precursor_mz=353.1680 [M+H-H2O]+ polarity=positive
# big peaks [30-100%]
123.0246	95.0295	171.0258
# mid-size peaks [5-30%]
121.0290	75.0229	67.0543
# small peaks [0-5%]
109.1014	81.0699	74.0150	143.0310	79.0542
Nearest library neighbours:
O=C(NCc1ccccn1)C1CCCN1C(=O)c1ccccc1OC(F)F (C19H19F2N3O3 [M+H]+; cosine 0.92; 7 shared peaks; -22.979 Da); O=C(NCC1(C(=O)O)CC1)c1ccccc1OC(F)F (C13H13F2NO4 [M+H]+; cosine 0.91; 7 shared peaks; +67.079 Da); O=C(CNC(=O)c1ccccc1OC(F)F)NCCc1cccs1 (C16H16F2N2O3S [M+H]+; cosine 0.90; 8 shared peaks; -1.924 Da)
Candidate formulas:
C18H30ClF3S (+1.1 ppm), C19H20F2N6 (-1.3 ppm), C18H24F2N2O4 (+2.4 ppm); 74 CHNOPSFCl formulas within 10 ppm
Which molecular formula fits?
C18H24F2N2O4
Deduce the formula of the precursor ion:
C18H23F2N2O3+
Fragmentation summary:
171.0258 C8H5F2O2+; 123.0246 C7H4FO+; 121.0290 C7H5O2+; 95.0295 C6H4F+; 75.0229 C6H3+
Annotation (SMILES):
C(=O)(NCC(=O)NCC1(O)CCCCCC1)c1ccccc1OC(F)F
Instrument:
Bruker timsTOF Pro 2
CE:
60 eV
Collision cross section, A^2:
182.5
